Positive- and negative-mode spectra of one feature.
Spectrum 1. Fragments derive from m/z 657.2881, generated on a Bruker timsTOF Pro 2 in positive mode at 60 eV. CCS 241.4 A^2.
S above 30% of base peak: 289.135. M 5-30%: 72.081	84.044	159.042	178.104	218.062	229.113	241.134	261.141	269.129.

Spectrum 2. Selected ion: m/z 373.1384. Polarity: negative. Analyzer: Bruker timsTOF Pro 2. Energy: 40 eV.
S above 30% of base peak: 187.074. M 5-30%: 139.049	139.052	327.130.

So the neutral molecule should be 328.1404 from 657.2881 as [2M+H]+, 328.1402 from 373.1384 as [M+HCOO]-.
Q: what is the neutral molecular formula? C16H19F3N2O2. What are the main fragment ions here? from the [M+HCOO]- precursor, 327.130 C16H18F3N2O2-; 187.074 C10H10F3-. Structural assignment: CC(C)(CNC(=O)C1CCC(=O)N1)c1cccc(C(F)(F)F)c1.
